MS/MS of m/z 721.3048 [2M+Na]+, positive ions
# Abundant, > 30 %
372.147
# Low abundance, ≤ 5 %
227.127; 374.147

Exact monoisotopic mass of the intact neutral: 349.1572
Give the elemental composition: C16H23N5O2S
Instrument: Bruker timsTOF Pro 2
Collision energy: 60 eV
CCS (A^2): 263.8
